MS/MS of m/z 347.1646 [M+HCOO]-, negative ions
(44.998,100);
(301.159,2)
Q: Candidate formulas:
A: C14H26N2O3S (-0.1 ppm), C14H24ClFN4 (-3.2 ppm), C11H24F2N2O5 (+3.5 ppm); 9 CHNOPSFCl formulas within 5 ppm
Q: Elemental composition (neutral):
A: C14H26N2O3S
Q: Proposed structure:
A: CC1(C)C(C(=O)NCC2CCN(S(C)(=O)=O)C2)C1(C)C
Q: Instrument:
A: Orbitrap ID-X
Q: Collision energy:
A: NCE 20%
